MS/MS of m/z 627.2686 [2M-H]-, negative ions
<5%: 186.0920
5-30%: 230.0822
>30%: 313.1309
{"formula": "C16H18N4O3", "groups": "carboxylic acid, amide, benzene ring", "smiles": "c1c(C(=O)O)ccc2c1C(CNC(=O)c1cnnn1C)CCC2", "name": "8-{[(1-methyl-1H-1,2,3-triazol-5-yl)formamido]methyl}-5,6,7,8-tetrahydronaphthalene-2-carboxylic acid", "instrument": "Bruker timsTOF Pro 2", "collision_energy": "40 eV", "ccs": "262.3"}
